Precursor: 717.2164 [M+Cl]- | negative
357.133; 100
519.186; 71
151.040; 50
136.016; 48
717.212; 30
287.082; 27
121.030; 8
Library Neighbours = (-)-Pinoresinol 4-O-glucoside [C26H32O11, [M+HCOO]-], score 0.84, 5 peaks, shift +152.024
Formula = C32H42O16
Fragments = 519.186 C26H31O11-, 151.040 C8H7O3-, 121.030 C7H5O2-
Np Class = Shikimates and Phenylpropanoids; Lignans
Smiles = COc1cc(C2OCC3C(c4ccc(OC5OC(CO)C(O)C(O)C5O)c(OC)c4)OCC23)ccc1OC1OC(CO)C(O)C(O)C1O
Name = Pinoresinol diglucoside
Reported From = Eucommia ulmoides, Sedum sarmentosum, Eleutherococcus senticosus
Instrument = Orbitrap ID-X, MSn scans merged into one pseudo-MS2
Collision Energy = merged NCE 20/30/40/60
